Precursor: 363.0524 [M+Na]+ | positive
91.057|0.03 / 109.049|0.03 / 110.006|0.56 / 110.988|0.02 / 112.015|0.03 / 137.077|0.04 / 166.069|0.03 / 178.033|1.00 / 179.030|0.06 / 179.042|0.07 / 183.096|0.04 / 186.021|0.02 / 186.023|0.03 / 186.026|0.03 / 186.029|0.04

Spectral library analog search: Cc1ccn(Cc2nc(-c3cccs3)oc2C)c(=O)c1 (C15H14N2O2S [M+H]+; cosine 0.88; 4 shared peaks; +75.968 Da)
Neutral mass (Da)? 340.0630
Proposed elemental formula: C16H12N4O3S
Exercise: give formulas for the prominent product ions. 186.026 C7H5N3NaO2+; 178.033 C9H8NOS+
Which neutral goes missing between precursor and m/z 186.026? C9H7NOS
SMILES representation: Cc1oc(-c2cccs2)nc1Cn1c(-c2ccccn2)noc1=O
Which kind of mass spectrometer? Bruker timsTOF Pro 2
CE: 40 eV
CCS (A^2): 180.6
